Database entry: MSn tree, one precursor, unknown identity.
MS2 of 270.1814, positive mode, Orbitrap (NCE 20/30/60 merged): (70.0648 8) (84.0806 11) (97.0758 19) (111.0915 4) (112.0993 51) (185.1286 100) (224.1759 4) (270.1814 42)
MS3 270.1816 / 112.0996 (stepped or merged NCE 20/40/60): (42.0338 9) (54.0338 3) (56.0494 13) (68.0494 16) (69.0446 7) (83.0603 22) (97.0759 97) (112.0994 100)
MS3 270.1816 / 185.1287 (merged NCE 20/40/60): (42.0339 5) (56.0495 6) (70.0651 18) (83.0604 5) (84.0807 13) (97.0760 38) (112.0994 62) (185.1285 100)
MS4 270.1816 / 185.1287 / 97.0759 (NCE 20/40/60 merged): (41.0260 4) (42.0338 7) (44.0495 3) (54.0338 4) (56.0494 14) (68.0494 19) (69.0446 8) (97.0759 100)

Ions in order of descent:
C13H24N3O3+, minus C7H12NO3 gives C6H12N2+
C13H24N3O3+, minus C4H7NO gives C9H17N2O2+, minus C4H8O2 gives C5H9N2+
1. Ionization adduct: [M+H]+
2. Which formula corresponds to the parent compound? C13H23N3O3
3. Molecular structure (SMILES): CC(C(=O)O)N1CCN(C(C)C(=O)NC2CC2)CC1
